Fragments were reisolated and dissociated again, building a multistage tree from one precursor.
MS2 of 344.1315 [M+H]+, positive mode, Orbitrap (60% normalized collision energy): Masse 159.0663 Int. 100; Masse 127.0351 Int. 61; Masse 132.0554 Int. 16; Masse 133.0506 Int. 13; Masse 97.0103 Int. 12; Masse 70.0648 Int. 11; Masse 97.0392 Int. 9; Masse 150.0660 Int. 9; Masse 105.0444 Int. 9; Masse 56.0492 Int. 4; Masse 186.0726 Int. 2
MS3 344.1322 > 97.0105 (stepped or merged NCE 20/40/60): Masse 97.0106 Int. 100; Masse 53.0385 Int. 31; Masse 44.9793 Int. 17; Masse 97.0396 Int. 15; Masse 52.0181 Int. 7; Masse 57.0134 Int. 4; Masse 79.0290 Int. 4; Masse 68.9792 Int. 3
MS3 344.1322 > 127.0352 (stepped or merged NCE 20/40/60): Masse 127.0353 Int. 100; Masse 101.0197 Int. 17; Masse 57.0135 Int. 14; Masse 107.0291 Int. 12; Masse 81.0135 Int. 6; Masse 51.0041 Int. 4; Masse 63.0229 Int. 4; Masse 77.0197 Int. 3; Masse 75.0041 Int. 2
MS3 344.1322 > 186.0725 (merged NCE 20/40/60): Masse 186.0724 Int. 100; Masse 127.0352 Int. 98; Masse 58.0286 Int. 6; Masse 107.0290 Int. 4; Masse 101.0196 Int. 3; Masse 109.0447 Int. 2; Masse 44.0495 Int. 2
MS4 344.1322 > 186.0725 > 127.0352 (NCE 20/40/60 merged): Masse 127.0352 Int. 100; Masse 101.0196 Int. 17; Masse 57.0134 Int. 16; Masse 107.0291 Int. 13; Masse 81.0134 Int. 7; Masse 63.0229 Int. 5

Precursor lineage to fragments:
C17H16F2N5O+ -(C10H11N5O)-> C7H5F2+
C17H16F2N5O+ -(C8H6N4)-> C9H10F2NO+ -(C2H5NO)-> C7H5F2+
MolecularFormula:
C17H15F2N5O
Deduced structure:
CN(C(=O)Cc1ccc(F)cc1F)C1CN(c2nccnc2C#N)C1
